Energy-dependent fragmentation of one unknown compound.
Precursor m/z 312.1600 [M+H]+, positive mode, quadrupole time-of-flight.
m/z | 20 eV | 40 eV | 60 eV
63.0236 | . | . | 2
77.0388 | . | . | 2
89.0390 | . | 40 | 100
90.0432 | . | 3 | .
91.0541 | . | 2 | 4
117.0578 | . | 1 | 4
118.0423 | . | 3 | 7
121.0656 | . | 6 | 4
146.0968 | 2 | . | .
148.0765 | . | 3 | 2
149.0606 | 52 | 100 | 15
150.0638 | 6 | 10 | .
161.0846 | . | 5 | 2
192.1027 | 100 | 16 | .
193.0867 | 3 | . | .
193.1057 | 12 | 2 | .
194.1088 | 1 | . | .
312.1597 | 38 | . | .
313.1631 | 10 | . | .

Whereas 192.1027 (C11H14NO2+) is the most intense fragment under gentle conditions, 89.0390 (C7H5+) prevails under harsh ones.
{"formula": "C19H21NO3", "name": "4-[4-(methoxymethyl)benzoyl]-3-phenylmorpholine", "smiles": "COCc1ccc(C(=O)N2CCOCC2c2ccccc2)cc1"}
